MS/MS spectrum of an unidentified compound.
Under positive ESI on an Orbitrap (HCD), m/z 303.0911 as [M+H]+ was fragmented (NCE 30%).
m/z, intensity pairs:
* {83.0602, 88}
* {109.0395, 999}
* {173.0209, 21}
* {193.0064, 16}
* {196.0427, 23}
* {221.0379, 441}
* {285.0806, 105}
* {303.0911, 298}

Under [M+H]+, neutral M equals 303.0911 - 1.0073 = 302.0838 Da.
How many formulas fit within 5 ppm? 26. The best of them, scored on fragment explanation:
C14H14N4O2S +0.3 ppm, 99%
C13H16ClFN2O3 +1.6 ppm, 97%
C11H15FN4O3S -3.5 ppm, 93%
best_formula=C14H14N4O2S ppm_error=+0.3 rdbe=10
Annotated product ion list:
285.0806 C14H13N4OS+, loss of water (H2O)
221.0379 C10H9N2O2S+, loss of C4H6N2
109.0395 C5H5N2O+, loss of C9H10N2OS
83.0602 C4H7N2+, loss of C10H8N2O2S
Substructure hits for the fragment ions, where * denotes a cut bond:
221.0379 *C(=O)Nc1nc2ccc(OCC)cc2s1
109.0395 *C(=O)c1ccnn1C
83.0602 *c1ccnn1C
Everything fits CCOc1ccc2nc(NC(=O)c3ccnn3C)sc2c1, a C14H14N4O2S molecule.
